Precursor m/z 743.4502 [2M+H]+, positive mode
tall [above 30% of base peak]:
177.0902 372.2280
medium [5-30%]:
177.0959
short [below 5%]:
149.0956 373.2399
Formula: C21H29N3O3
Fragments: 372.2280 C21H30N3O3+; 177.0902 C11H13O2+
Smiles: CCn1ccnc1C1OCCCC1NCc1cc(OC)cc2c1OC(C)C2
Name: (2S,3S)-2-(1-ethyl-1H-imidazol-2-yl)-N-[(5-methoxy-2-methyl-2,3-dihydro-1-benzofuran-7-yl)methyl]oxan-3-amine
Instrument: Bruker timsTOF Pro 2
Collision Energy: stepped 20/40/60 eV
